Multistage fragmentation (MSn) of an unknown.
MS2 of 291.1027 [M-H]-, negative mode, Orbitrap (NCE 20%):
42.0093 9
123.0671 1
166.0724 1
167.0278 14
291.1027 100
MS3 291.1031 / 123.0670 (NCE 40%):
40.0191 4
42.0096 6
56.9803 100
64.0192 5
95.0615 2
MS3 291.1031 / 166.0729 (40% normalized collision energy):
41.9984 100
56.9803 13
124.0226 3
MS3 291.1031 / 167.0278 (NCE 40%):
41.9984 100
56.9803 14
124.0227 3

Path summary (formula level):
C12H15N6OS-, minus C7H8N2OS gives C5H7N4-
C12H15N6OS-, minus C6H7NS gives C6H8N5O-
C12H15N6OS-, minus C5H8N4 gives C7H7N2OS-
Which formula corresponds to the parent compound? C12H16N6OS. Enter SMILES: CC(C)C(NC(=O)c1csc(C2CC2)n1)c1nn[nH]n1.
